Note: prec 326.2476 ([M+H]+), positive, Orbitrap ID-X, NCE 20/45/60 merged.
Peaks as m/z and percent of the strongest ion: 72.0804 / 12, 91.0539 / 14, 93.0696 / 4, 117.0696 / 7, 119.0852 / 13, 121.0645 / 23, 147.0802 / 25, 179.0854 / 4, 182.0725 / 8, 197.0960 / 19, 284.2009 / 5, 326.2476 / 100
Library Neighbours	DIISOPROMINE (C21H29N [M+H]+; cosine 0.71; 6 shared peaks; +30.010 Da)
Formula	C22H31NO
Groups	phenol; tertiary amine; benzene ring
Name	tolterodine
Smiles	c1ccc(C(CCN(C(C)C)C(C)C)c2cc(C)ccc2O)cc1
